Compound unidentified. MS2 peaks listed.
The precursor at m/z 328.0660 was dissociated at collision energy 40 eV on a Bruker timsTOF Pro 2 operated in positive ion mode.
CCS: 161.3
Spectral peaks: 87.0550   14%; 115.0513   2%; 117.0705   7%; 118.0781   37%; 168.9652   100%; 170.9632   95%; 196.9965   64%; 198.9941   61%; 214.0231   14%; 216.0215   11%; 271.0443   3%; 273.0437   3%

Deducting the [M+H]+ adduct from the precursor gives 328.0660 - 1.0073 = 327.0587 Da.
Allowing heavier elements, C13H18BrN3O2 fits at +1.5 ppm (RDBE 6).
The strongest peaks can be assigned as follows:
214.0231 C9H13BrN+, loss of C4H6N2O2
196.9965 C9H10Br+, loss of C4H9N3O2
168.9652 C7H6Br+, loss of C6H13N3O2
118.0781 C9H10+, loss of C4H9BrN3O2
117.0705 C9H9+, loss of C4H10BrN3O2
87.0550 C3H7N2O+, loss of C10H12BrNO
Fragments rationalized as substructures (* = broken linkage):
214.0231 *NC(C)Cc1ccc(Br)cc1
196.9965 *C(C)Cc1ccc(Br)cc1
168.9652 *Cc1ccc(Br)cc1
118.0781 *c1ccc(CC(*)C)cc1
Final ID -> Brc1ccc(CC(C)NC(=O)CNC(=O)CN)cc1 | C13H18BrN3O2
